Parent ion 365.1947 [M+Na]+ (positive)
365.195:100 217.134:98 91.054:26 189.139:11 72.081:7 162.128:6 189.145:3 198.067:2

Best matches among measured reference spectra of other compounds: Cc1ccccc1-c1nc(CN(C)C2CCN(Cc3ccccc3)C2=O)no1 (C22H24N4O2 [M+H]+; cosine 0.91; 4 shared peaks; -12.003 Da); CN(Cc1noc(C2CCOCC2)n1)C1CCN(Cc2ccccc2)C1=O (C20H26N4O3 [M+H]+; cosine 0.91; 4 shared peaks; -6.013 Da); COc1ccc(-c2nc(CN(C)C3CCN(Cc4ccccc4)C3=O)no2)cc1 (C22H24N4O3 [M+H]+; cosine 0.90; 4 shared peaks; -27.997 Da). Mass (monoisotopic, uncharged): 342.2056. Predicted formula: C19H26N4O2. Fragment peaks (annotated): 217.134 C13H17N2O+, 189.139 C12H17N2+, 91.054 C7H7+. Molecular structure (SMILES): c1(C(C)(C)C)nc(CN(C)C2CCN(Cc3ccccc3)C2=O)no1. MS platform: Bruker timsTOF Pro 2. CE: stepped 20/40/60 eV. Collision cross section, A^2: 194.7.
